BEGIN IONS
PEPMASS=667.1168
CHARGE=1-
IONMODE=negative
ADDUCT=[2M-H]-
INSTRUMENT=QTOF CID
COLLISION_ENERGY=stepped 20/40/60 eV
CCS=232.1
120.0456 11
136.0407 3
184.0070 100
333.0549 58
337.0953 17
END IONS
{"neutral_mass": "334.0623", "formula": "C15H14N2O5S", "fragments": "333.0549 C15H13N2O5S-; 184.0070 C7H6NO3S-; 120.0456 C7H6NO-", "groups": "carboxylic acid; amide; sulfonamide; benzene ring", "name": "2-(3-carbamoylbenzenesulfonamido)-2-phenylacetic acid", "smiles": "NC(=O)c1cccc(S(=O)(=O)NC(C(=O)O)c2ccccc2)c1"}
